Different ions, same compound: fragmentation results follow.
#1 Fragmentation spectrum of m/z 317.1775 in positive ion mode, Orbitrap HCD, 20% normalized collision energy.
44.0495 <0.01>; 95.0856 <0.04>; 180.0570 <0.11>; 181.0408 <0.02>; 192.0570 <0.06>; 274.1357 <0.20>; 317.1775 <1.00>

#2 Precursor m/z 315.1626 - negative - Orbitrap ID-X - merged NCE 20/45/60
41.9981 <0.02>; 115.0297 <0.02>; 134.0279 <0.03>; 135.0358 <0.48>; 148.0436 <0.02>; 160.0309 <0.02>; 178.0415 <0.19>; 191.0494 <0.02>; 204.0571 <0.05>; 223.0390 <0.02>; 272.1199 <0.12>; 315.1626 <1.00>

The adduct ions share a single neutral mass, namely 316.1702 from 317.1775 as [M+H]+, 316.1699 from 315.1626 as [M-H]-.
Formula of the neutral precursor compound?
C17H21FN4O
What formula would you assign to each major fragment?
from the [M-H]- precursor, 272.1199 C15H15FN3O-; 135.0358 C7H4FN2-; 134.0279 C7H3FN2-
Propose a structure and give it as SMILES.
CN1CCC2(CCCN2C(=O)c2cc(F)cc3[nH]cnc23)CC1
